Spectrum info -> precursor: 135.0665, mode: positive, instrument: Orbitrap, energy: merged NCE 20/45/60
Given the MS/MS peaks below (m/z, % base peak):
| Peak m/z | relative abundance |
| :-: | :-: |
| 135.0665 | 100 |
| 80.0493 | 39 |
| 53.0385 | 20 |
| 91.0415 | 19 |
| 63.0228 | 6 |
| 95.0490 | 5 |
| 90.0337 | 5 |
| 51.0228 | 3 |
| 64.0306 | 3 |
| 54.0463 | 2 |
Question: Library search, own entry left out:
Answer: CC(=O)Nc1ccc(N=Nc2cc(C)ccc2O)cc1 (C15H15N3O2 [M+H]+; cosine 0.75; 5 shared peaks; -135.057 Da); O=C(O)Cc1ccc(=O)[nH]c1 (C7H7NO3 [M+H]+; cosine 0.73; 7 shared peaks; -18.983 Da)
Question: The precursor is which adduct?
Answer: [M+H]+
Question: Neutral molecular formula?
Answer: C6H6N4
Question: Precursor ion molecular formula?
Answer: C6H7N4+
Question: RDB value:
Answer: 6
Question: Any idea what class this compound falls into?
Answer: Organoheterocyclic compounds / Benzotriazoles
Question: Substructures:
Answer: benzene ring
Question: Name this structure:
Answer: 1-aminobenzotriazole
Question: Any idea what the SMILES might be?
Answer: Nn1nnc2ccccc21
